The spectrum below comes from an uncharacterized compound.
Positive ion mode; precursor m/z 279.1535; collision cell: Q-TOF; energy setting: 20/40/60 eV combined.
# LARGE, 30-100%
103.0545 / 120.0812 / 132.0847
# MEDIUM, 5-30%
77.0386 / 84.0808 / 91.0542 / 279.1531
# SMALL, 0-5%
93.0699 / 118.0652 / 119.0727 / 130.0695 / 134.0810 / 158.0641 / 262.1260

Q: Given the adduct [M+H]+, what is the neutral mass? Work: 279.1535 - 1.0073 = 278.1462 Da.
Neutral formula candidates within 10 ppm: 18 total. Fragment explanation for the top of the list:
C12H23FN2O2S -0.7 ppm, 38%
C10H17F3N6 -1.6 ppm, 56%
C15H22N2OS +3.4 ppm, 98%
C7H18F4N6O -5.7 ppm, 42%
C8H19FN8S +8.9 ppm, 84%
Evidence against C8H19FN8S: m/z 158.0641 is matched only by C7H12NOS+ from C15H22N2OS.
Final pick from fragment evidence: C15H22N2OS, at +3.4 ppm, RDBE 6.
Annotated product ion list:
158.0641 C7H12NOS+, loss of C8H11N
132.0847 C6H14NS+, loss of C9H9NO
120.0812 C8H10N+, loss of C7H13NOS; phenylalanine immonium
103.0545 C8H7+, loss of C7H16N2OS
93.0699 C7H9+, loss of C8H14N2OS
91.0542 C7H7+, loss of C8H16N2OS; benzyl/tropylium
84.0808 C5H10N+, loss of C10H13NOS
77.0386 C6H5+, loss of C9H18N2OS; phenyl
Pieces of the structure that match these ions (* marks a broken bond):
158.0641 *C(=O)N1CCC(CSC)C1
132.0847 *N1CCC(CSC)C1
120.0812 *C(N)Cc1ccccc1
103.0545 *C(*)Cc1ccccc1
Formula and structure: C15H22N2OS; CSCC1CCN(C(=O)C(N)Cc2ccccc2)C1
